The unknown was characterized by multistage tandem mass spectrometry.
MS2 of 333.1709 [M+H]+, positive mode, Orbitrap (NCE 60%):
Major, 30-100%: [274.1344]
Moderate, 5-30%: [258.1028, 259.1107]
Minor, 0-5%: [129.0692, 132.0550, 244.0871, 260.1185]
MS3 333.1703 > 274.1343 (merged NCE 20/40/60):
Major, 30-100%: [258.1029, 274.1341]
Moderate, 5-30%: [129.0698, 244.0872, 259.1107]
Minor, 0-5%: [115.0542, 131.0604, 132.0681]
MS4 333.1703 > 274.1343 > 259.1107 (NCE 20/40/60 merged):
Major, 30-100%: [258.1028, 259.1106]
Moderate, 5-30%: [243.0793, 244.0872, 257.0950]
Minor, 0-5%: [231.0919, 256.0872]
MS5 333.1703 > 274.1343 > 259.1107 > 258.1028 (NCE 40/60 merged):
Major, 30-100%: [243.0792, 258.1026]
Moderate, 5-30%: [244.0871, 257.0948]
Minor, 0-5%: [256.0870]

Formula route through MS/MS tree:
C20H21N4O+ -(C2H5NO)-> C18H16N3+ -(CH3)-> C17H13N3+ -(H)-> C17H12N3+
Question: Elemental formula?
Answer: C20H20N4O
Question: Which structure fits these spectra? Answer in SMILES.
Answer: Cc1ccc(-c2nc3n(C)c4ccccc4n3c2CCC(N)=O)cc1
Question: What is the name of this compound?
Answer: 3-[9-methyl-2-(4-methylphenyl)-9H-imidazo[1,2-a]benzimidazol-3-yl]propanamide
